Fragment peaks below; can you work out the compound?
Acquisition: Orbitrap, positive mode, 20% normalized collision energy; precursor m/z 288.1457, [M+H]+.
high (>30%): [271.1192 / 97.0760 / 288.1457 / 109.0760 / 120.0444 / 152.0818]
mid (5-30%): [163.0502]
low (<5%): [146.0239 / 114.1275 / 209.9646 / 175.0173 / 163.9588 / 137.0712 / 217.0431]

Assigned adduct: [M+H]+. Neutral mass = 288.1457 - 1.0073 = 287.1384 Da.
8 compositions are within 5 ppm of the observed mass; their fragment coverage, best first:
C14H17N5O2 +0.7 ppm, 96%
C9H18ClN9 +3.7 ppm, 70%
C11H18FN5O3 -3.3 ppm, 61%
C9H18ClN9 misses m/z 146.0239; C14H17N5O2 gets it as C8H4NO2+.
Since C14H17N5O2 explains more fragment intensity than any rival, it was chosen (+0.7 ppm, RDBE 9).
What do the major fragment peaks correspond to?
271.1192 C14H15N4O2+, loss of ammonia (H3N)
163.0502 C8H7N2O2+, loss of C6H11N3
152.0818 C7H10N3O+, loss of C7H8N2O
146.0239 C8H4NO2+, loss of C6H14N4
120.0444 C7H6NO+, loss of C7H12N4O
109.0760 C6H9N2+, loss of C8H9N3O2
97.0760 C5H9N2+, loss of C9H9N3O2
Confirmed: Cc1cc(CNC(=O)Nc2ccc(C(N)=O)cc2)n(C)n1 (C14H17N5O2).
